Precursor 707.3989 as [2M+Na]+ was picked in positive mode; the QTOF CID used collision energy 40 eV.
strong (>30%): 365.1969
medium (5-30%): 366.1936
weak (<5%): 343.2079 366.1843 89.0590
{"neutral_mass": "342.2056", "formula": "C19H26N4O2", "smiles": "c1c(C(=O)N2CCCC(OCC)C2)cnc2c1cnn2C1CCCC1"}
